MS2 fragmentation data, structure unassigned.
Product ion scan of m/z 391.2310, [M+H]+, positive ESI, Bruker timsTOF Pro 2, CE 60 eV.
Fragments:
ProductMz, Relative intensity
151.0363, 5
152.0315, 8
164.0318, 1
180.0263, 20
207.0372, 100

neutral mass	390.2231
formula	C21H28F2N4O
rdbe	9
smiles	CC(N)C1CCCN(C(=O)c2cn(C(C)(C)C)nc2-c2ccc(F)cc2F)C1
